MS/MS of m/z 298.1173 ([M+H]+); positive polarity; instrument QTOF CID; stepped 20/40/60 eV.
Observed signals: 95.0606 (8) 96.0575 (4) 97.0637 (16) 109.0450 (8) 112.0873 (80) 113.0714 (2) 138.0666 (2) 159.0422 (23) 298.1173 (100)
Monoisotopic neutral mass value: 297.1089
Best-matching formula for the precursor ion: C14H15F3N3O+
Annotate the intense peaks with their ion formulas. 159.0422 C8H6F3+, 112.0873 C5H10N3+, 109.0450 C7H6F+, 95.0606 C5H7N2+
Determine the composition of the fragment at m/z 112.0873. C5H10N3+
Which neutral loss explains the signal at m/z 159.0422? C6H9N3O
Formula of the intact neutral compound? C14H14F3N3O
RDB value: 8
Does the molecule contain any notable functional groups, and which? amide, benzene ring, pyrazole, trifluoromethyl
Please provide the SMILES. Cc1cc(NC(=O)Cc2cccc(C(F)(F)F)c2)n(C)n1
